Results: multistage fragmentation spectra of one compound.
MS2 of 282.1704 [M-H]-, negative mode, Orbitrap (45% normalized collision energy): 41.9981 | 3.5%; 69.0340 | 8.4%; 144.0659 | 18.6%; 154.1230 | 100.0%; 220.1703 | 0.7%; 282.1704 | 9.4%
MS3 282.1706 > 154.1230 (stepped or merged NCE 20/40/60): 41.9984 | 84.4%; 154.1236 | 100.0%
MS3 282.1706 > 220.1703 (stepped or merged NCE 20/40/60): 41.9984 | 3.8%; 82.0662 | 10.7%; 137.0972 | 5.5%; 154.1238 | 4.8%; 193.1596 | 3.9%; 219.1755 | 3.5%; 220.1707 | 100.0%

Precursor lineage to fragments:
C15H24NO4- -(C6H8O3)-> C9H16NO-
C15H24NO4- -(CH2O3)-> C14H22NO-
1. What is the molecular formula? C15H25NO4
2. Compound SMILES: O=C(CC1CCCCCC1)N1CCC(O)(C(=O)O)CC1
